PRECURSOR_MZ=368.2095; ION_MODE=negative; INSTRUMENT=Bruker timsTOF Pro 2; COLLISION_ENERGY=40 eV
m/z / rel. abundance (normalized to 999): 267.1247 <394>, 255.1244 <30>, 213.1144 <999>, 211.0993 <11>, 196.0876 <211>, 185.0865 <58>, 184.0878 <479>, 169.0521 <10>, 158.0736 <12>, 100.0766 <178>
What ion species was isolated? [M-H]-
Monoisotopic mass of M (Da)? 369.2165
Annotated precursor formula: C20H26N5O2-
Exercise: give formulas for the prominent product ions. 267.1247 C15H15N4O-, 213.1144 C12H13N4-, 184.0878 C11H10N3-
Q: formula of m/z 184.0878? C11H10N3-
Which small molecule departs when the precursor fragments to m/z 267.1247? C5H11NO
Which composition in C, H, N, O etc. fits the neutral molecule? C20H27N5O2
Determine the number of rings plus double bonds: 10
Structural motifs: amide, benzene ring, pyrrolidine
Putative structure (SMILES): CC(C)CC(=O)NCCC(=O)N1CCCC1c1nc(-c2ccccc2)n[nH]1
